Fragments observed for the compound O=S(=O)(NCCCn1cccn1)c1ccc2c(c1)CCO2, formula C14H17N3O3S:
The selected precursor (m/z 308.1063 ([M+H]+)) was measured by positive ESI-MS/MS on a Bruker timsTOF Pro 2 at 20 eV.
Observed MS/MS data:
308.1068:100[C14H18N3O3S+] 188.0495:60 183.0115:55[C8H7O3S+] 109.0768:28[C6H9N2+] 240.0701:12[C11H14NO3S+] 167.0169:12[C8H7O2S+] 119.0498:5[C8H7O+] 212.0379:4[C9H10NO3S+] 135.0453:4 123.0801:3
Collision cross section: 169.1
